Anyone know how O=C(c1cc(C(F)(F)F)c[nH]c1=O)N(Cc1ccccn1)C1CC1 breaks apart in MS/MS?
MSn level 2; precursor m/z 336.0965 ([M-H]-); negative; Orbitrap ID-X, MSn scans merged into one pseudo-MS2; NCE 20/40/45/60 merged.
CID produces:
m [5-30%]: 133.0142 161.0089 195.0362 318.0857. s [>30%]: 162.0171 263.0435 277.0465 336.0964.
